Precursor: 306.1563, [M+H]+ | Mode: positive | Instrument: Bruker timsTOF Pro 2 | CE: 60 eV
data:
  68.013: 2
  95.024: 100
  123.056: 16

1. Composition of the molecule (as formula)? C14H19N5O3
2. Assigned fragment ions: 123.056 C6H7N2O+, 95.024 C4H3N2O+
3. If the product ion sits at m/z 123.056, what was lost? C8H13N3O2
4. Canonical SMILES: CCn1cc(C(=O)N2CCOC(C)C2c2nc(C)no2)cn1
